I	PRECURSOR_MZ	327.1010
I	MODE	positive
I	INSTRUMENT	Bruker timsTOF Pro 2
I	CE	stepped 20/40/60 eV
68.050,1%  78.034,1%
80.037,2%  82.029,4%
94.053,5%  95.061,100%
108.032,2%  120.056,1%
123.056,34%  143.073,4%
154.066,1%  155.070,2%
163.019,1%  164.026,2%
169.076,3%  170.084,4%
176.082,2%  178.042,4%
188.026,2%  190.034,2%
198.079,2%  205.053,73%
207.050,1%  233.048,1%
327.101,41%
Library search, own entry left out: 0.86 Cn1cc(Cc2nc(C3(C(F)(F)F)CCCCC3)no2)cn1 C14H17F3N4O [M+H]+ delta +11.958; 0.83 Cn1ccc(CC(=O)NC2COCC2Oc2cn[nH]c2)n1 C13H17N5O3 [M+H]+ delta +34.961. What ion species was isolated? [M+H]+. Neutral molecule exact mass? 326.0934. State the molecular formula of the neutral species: C17H15ClN4O. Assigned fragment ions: 205.053 C11H10ClN2+, 178.042 C10H9ClN+, 170.084 C11H10N2+, 143.073 C10H9N+, 123.056 C6H7N2O+, 95.061 C5H7N2+, 94.053 C5H6N2+, 82.029 C4H4NO+. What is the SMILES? Cc1cc(C(=O)N2CCn3c(cc4cc(Cl)ccc43)C2)cnn1. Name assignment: 5-{8-chloro-1H,2H,3H,4H-pyrazino[1,2-a]indole-2-carbonyl}-3-methylpyridazine.
